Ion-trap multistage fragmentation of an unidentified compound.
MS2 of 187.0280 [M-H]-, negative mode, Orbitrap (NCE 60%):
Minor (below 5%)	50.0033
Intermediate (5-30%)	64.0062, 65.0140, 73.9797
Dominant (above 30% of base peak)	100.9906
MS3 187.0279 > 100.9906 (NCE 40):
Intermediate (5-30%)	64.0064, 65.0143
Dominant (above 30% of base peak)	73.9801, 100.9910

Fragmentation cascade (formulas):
C7H8ClN2O2- -(C4H6O2)-> C3H2ClN2-
1. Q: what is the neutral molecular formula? C7H9ClN2O2
2. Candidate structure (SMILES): CCC(C(=O)O)n1cc(Cl)cn1
3. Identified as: 2-(4-chloro-1H-pyrazol-1-yl)butanoic acid
